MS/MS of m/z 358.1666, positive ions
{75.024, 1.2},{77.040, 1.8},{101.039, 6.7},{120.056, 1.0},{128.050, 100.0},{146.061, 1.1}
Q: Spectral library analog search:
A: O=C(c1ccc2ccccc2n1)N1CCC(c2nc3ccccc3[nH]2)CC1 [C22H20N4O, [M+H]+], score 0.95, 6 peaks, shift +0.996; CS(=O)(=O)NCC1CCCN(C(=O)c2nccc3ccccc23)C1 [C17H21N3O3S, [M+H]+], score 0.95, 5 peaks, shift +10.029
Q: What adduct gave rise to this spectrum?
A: [M+H]+
Q: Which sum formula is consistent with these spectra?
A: C21H19N5O
Q: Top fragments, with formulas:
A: 128.050 C9H6N+
Q: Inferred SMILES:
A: O=C(c1ccc2ccccc2n1)N1CCC(c2nnc3ccccn23)CC1
Q: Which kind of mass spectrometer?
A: Bruker timsTOF Pro 2
Q: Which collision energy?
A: 60 eV
Q: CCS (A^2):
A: 181.4
